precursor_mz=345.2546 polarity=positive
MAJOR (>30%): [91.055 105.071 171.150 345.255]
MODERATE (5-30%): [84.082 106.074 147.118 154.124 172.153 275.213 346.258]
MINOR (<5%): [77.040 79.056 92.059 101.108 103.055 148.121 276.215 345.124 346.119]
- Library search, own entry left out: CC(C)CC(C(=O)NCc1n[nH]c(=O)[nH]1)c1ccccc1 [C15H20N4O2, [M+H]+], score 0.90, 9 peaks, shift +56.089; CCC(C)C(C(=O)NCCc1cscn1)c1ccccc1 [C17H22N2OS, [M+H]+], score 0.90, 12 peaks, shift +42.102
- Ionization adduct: [M+H]+
- Formula: C21H32N2O2
- Formula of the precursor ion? C21H33N2O2+
- Assign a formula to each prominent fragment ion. 275.213 C17H27N2O+, 171.150 C9H19N2O+, 147.118 C11H15+, 91.055 C7H7+, 84.082 C5H10N+
- Identify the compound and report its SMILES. CCC(C)C(C(=O)NC1CCN(C(=O)C(C)C)CC1)c1ccccc1
- Instrument: Bruker timsTOF Pro 2
- Which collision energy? 20/40/60 eV combined
- CCS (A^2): 187.1
